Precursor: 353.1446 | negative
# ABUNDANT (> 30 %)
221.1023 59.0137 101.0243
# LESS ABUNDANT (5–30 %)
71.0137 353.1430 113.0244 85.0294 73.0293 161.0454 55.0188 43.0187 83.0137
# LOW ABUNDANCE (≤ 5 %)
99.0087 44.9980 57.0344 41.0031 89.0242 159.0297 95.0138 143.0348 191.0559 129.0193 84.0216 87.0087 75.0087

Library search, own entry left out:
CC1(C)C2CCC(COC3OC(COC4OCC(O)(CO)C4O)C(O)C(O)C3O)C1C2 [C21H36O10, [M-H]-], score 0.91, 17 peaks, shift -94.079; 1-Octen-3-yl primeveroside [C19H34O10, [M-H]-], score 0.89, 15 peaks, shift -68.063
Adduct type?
[M-H]-
Which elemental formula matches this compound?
C14H26O10
Annotate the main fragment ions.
221.1023 C9H17O6-; 113.0244 C5H5O3-; 101.0243 C4H5O3-; 71.0137 C3H3O2-; 59.0137 C2H3O2-
Key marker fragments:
113.0244 = hexuronic-acid or hexose ring fragment, 59.0137 = acetate or sugar cross-ring ion
Q: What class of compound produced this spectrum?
Organooxygen compounds / Carbohydrates and carbohydrate conjugates
What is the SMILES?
CCCOC1OC(CO)C(O)C(O)C1OC1OCC(O)C(O)C1O
Which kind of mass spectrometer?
Orbitrap ID-X, MSn scans merged into one pseudo-MS2
CE:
merged NCE 20/30/40/60
